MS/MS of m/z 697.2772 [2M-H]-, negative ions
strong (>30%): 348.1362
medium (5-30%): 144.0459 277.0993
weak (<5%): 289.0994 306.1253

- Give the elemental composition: C20H19N3O3
- Assign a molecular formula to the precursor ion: C40H37N6O6-
- Which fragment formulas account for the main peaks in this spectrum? 348.1362 C20H18N3O3-; 277.0993 C17H13N2O2-; 144.0459 C9H6NO-
- What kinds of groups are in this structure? amide; benzene ring; pyridine
- What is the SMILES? CC(=O)NCC(NC(=O)c1c[nH]c(=O)c2ccccc12)c1ccccc1
- Instrument: Bruker timsTOF Pro 2
- Collision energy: 20/40/60 eV combined
- Collision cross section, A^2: 256.7
